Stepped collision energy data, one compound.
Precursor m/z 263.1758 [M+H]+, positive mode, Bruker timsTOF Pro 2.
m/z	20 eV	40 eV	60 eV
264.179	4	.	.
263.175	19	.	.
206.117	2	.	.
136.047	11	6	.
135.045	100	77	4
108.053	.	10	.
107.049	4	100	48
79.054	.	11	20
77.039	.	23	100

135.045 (C8H7O2+) dominates at low energy and 77.039 (C6H5+) at high energy.
formula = C15H22N2O2
smiles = Cc1ccc(O)cc1C(=O)N1CC(C)N(C)CC1C
